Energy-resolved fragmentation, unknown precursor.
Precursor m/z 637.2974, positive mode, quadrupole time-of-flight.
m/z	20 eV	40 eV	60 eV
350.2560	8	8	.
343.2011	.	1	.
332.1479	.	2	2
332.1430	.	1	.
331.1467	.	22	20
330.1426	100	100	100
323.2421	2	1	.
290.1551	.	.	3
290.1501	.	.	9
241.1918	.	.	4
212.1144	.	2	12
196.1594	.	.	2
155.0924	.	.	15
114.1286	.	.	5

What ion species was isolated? [2M+Na]+. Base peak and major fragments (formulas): 330.1426 C15H21N3NaO4+. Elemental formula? C15H21N3O4. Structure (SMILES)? COCC1(C(=O)NC)CCCN1C(=O)c1ccc(OC)nc1.
